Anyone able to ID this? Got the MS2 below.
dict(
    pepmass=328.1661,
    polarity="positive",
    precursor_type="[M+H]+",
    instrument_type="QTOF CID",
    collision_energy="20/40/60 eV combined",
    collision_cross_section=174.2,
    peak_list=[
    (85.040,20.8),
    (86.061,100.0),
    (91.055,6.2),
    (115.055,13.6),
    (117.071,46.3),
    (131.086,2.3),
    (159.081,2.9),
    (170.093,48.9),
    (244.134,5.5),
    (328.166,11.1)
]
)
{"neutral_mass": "327.1583", "precursor_ion": "C18H22N3O3+", "fragments": "244.134 C15H18NO2+; 170.093 C7H12N3O2+; 117.071 C9H9+; 115.055 C9H7+; 91.055 C7H7+; 86.061 C4H8NO+; 85.040 C3H5N2O+", "diagnostic_ions": "91.055 = benzyl/tropylium", "formula": "C18H21N3O3", "rdbe": "10", "groups": "amide, benzene ring, morpholine", "smiles": "Cc1nnc(C2COCCN2C(=O)CCC=Cc2ccccc2)o1", "name": "1-[3-(5-methyl-1,3,4-oxadiazol-2-yl)morpholin-4-yl]-5-phenylpent-4-en-1-one"}
